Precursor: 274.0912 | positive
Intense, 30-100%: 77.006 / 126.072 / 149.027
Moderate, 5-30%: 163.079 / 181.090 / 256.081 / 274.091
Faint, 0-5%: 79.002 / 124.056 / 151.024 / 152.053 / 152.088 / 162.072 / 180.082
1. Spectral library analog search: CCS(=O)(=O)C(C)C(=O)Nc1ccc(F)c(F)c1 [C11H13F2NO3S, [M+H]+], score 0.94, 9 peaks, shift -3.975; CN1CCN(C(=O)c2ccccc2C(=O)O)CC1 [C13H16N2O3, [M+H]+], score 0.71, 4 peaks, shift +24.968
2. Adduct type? [M+H]+
3. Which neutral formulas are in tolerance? C12H16FNO3S (+1.6 ppm), C7H20ClN5S2 (-3.4 ppm), C8H16FNO8 (-7.6 ppm); 26 CHNOPSFCl formulas within 10 ppm
4. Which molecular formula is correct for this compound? C12H16FNO3S
5. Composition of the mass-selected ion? C12H17FNO3S+
6. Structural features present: amide, sulfone, benzene ring, aryl fluoride
7. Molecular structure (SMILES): CCS(=O)(=O)C(C)C(=O)Nc1cc(F)ccc1C
8. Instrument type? Bruker timsTOF Pro 2
9. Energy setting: 20 eV
10. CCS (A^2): 156.0
